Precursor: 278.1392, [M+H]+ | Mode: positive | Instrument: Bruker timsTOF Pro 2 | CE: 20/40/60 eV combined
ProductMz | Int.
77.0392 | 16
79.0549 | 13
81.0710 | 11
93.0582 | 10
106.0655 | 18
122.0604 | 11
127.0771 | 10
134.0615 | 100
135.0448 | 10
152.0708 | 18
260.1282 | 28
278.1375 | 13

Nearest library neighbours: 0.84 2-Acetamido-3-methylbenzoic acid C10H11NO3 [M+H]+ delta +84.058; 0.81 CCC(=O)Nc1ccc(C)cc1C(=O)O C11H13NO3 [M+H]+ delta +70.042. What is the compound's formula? C15H19NO4. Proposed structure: Cc1cc(NC(=O)C2CCOC(C)C2)ccc1C(=O)O.
